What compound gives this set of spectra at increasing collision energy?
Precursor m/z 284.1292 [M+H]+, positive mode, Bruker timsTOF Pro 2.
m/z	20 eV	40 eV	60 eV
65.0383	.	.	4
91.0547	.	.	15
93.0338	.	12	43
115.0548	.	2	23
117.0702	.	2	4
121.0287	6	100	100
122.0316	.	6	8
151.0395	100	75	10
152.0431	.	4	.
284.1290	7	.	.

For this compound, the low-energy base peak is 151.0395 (C8H7O3+) and the high-energy base peak is 121.0287 (C7H5O2+).
- What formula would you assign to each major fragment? 151.0395 C8H7O3+; 121.0287 C7H5O2+; 115.0548 C9H7+; 93.0338 C6H5O+; 91.0547 C7H7+
- Elemental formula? C17H17NO3
- Connectivity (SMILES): O1CCc2c(coc2C(=O)NC2(c3ccccc3)CC2)C1
- Best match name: N-(1-phenylcyclopropyl)-4H,6H,7H-furo[3,4-c]pyran-1-carboxamide
